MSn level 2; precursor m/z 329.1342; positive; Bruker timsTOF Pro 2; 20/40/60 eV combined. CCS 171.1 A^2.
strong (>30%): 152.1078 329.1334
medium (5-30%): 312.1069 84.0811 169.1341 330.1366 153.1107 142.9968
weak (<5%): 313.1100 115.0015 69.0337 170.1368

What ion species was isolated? [M+H]+
What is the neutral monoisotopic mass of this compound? 328.1257
Any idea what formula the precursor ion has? C15H22FN2O3S+
What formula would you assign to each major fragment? 312.1069 C15H19FNO3S+, 169.1341 C9H17N2O+, 84.0811 C5H10N+
Assignment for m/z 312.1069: C15H19FNO3S+
Neutral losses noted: H3N (ammonia) to 312.1069
What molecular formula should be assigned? C15H21FN2O3S
Q: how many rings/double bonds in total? 6
Detected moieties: amide, primary amine, benzene ring, pyrrolidine, aryl fluoride
Elucidated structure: CC(CC(=O)N1CCCC1CN)S(=O)(=O)c1ccc(F)cc1
